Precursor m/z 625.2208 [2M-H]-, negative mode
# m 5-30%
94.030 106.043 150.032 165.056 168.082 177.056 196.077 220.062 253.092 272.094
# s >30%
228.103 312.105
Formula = C15H17F2NO4
Precursor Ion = C30H33F4N2O8-
Fragments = 312.105 C15H16F2NO4-, 228.103 C14H14NO2-, 165.056 C9H9O3-, 150.032 C8H6O3-, 94.030 C5H4NO-
Smiles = COc1cc(C(=O)O)ccc1CCNC(=O)C1C(C)C1(F)F
Name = rac-4-(2-{[(1R,3S)-2,2-difluoro-3-methylcyclopropyl]formamido}ethyl)-3-methoxybenzoic acid
Instrument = Bruker timsTOF Pro 2
Collision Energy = 60 eV
Ccs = 233.3
